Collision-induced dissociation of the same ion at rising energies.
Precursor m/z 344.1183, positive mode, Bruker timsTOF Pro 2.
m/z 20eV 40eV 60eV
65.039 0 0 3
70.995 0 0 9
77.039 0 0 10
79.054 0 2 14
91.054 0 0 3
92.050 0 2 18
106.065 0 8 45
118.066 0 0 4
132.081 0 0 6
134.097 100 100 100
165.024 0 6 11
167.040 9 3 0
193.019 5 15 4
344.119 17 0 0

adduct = [M+H]+
fragments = 193.019 C7H5N4OS+; 165.024 C6H5N4S+; 134.097 C9H12N+; 106.065 C7H8N+; 92.050 C6H6N+; 77.039 C6H5+
formula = C16H17N5O2S
smiles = Cc1cccc(CCCOC(=O)c2sc(-c3nnc[nH]3)nc2C)n1
